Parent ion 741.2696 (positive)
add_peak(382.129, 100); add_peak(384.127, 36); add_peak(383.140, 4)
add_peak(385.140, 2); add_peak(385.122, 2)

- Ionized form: [2M+Na]+
- State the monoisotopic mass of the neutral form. 359.1401
- Neutral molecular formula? C19H22ClN3O2
- Composition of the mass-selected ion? C38H44Cl2N6NaO4+
- Assign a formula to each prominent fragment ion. 382.129 C19H22ClN3NaO2+
- Total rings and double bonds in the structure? 10
- Instrument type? Bruker timsTOF Pro 2
- CE: 20 eV
- Collision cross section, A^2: 279.0
